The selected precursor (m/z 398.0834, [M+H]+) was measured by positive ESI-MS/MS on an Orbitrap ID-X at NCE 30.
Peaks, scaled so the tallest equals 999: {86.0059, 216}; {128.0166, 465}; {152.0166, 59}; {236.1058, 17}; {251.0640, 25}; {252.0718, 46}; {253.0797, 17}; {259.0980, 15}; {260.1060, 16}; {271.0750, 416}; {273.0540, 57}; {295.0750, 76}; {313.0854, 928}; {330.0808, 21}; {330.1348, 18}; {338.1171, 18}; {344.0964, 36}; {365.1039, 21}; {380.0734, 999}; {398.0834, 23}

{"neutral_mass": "397.0764", "precursor_ion": "C19H17ClN5OS+", "fragments": "380.0734 C19H15ClN5S+; 313.0854 C16H14ClN4O+; 128.0166 C5H6NOS+", "neutral_losses": "H2O (water) to 380.0734", "formula": "C19H16ClN5OS", "rdbe": "14", "class": "Organic nitrogen compounds > Organonitrogen compounds > Amines", "groups": "alcohol; aniline nitrogen; benzene ring; thiazole; pyrimidine; aryl chloride; alkyne", "smiles": "CC(O)(C#Cc1ccc2c(c1)N(c1nc(N)ncc1Cl)CC2)c1nccs1"}
